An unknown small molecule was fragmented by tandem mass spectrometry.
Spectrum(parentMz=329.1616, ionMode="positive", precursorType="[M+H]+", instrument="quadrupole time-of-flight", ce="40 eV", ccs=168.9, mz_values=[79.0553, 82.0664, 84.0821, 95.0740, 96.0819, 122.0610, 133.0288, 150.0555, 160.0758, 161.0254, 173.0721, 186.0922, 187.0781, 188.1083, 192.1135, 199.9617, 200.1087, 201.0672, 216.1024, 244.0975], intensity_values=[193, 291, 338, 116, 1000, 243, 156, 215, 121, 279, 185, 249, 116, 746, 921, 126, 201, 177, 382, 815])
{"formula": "C17H20N4O3", "name": "3-{2-oxo-2-[3-(1H-pyrazol-1-yl)piperidin-1-yl]ethoxy}benzamide", "smiles": "c1(OCC(=O)N2CCCC(n3cccn3)C2)cccc(C(N)=O)c1"}
